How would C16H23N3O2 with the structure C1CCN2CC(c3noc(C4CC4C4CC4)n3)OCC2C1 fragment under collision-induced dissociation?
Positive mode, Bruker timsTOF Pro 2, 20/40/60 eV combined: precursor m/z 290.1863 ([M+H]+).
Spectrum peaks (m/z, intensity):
82.066:4[C5H8N+] 110.097:37[C7H12N+] 112.113:7[C7H14N+] 140.108:44[C8H14NO+] 165.103:4[C9H13N2O+] 182.130:7[C9H16N3O+] 290.187:100[C16H24N3O2+]
CCS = 178.8
